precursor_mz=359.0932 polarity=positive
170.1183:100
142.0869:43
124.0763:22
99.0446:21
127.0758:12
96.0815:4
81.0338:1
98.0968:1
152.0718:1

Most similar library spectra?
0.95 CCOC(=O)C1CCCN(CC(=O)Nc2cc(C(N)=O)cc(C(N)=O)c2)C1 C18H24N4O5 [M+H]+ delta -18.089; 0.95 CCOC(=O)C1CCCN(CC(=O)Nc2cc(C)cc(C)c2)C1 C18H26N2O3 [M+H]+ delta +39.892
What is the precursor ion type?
[M+H]+
Elemental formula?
C16H20Cl2N2O3
Compound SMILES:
CCOC(=O)C1CCCN(CC(=O)Nc2cc(Cl)ccc2Cl)C1
Instrument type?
Bruker timsTOF Pro 2
Collision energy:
40 eV
CCS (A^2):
188.5
